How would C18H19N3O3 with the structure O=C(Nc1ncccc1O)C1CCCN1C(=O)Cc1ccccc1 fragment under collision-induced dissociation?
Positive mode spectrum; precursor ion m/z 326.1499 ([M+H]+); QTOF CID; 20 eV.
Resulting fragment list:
70.066 0.29 | 111.056 0.04 | 188.107 1.00 | 208.108 0.03 | 216.102 0.39 | 229.098 0.03 | 308.140 0.13 | 326.150 0.20
Collision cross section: 173.7
